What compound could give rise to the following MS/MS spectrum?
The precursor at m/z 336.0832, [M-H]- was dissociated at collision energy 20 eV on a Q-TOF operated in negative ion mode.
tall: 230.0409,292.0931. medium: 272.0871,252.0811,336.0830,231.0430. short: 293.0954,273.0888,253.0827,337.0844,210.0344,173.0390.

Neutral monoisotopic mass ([M-H]-): 336.0832 + 1.0073 = 337.0905 Da
Formula: C12H17F2N3O4S, -0.9 ppm, RDBE 5 (one of 85 candidates at 10 ppm).
Reading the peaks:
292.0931 C11H16F2N3O2S-, loss of carbon dioxide (CO2)
272.0871 C11H15FN3O2S-, loss of CHFO2
252.0811 C11H14N3O2S-, loss of CH2F2O2
230.0409 C8H9FN3O2S-, loss of C4H7FO2
Annotation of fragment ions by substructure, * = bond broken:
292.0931 *C1CN(S(=O)(=O)c2cn(C(C)C)cn2)CCC1(F)F
Match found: C12H17F2N3O4S / C1(F)(F)CCN(S(=O)(=O)c2cn(C(C)C)cn2)CC1C(=O)O
